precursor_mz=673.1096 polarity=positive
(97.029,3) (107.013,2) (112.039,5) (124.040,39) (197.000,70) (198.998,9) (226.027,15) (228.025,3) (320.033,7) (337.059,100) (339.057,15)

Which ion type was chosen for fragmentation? [2M+H]+. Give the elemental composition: C15H13ClN2O5. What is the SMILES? NC(=O)c1coc(CNC(=O)c2cc(Cl)c3c(c2)OCCO3)c1. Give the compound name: N-[(4-carbamoylfuran-2-yl)methyl]-8-chloro-2,3-dihydro-1,4-benzodioxine-6-carboxamide. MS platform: Bruker timsTOF Pro 2. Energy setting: stepped 20/40/60 eV. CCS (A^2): 237.5.
